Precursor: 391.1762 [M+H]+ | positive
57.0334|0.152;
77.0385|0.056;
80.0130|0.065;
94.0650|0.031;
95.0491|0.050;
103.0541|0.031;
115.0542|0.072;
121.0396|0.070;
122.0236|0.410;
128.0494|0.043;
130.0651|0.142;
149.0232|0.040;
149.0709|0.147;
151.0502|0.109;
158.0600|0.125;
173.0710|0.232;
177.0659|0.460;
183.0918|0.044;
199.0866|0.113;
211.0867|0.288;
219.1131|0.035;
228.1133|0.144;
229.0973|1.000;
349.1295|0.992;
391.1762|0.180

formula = C22H22N4O3
neutral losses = C3H6 (propene) to 349.1295
smiles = CC(C)Oc1ccc(C(=O)N2CC(n3nc(-c4ccccc4)ccc3=O)C2)cn1
instrument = Orbitrap ID-X, MSn scans merged into one pseudo-MS2
collision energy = NCE 20/30/40/60 merged
